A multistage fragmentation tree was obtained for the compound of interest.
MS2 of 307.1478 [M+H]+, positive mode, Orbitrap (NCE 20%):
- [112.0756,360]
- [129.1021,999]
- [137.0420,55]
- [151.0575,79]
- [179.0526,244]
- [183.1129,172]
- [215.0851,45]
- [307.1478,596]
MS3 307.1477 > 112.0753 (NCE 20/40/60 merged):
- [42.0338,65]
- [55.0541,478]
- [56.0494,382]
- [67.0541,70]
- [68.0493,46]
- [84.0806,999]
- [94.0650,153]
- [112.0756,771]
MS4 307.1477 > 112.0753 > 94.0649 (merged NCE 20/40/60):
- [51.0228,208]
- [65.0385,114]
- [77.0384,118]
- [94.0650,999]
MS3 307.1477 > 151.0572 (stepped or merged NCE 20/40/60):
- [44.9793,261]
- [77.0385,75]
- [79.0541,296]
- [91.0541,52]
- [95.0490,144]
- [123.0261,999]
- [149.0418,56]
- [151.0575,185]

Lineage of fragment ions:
C16H23N2O2S+ -(C10H13NOS)-> C6H10NO+ -(H2O)-> C6H8N+
C16H23N2O2S+ -(C7H12N2O2)-> C9H11S+
- What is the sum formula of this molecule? C16H22N2O2S
- Proposed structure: Cc1ccc(SCCC(=O)N2CCC(C(N)=O)CC2)cc1
